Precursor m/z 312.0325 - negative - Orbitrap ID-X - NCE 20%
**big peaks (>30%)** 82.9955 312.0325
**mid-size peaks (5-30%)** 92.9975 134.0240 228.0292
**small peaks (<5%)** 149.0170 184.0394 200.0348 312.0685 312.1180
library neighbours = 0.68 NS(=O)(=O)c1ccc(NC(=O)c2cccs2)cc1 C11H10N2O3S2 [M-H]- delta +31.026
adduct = [M-H]-
neutral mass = 313.0409
formula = C16H11NO4S
fragments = 228.0292 C12H6NO4-, 134.0240 C7H4NO2-, 92.9975 C5HO2-, 82.9955 C4H3S-
rdbe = 12
groups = ester; amide; benzene ring; furan; thiophene
smiles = O=C(Oc1cccc(NC(=O)c2cccs2)c1)c1ccco1
